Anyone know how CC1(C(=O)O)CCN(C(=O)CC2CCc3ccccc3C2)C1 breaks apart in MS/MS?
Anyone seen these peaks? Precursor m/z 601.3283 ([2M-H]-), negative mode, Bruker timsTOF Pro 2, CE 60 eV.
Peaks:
126.092 (7)
128.071 (100)
188.108 (5)
256.171 (39)
270.148 (4)
300.161 (75)
CCS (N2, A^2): 243.5
